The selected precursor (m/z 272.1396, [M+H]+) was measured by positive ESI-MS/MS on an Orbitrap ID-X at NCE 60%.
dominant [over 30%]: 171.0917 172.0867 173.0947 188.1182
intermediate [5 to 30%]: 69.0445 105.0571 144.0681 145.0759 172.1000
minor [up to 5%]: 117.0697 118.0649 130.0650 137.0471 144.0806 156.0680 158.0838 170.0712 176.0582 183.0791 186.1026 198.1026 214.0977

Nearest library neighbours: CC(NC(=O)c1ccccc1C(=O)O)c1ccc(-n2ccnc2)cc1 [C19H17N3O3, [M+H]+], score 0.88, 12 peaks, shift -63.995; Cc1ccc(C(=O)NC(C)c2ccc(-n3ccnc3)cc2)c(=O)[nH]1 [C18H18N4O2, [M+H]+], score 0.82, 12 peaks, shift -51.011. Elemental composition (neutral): C15H17N3O2. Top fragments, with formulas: 188.1182 C11H14N3+; 173.0947 C10H11N3+; 172.1000 C11H12N2+; 172.0867 C10H10N3+; 171.0917 C11H11N2+. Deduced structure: CC(NC(=O)C1(O)CC1)c1ccc(-n2ccnc2)cc1.
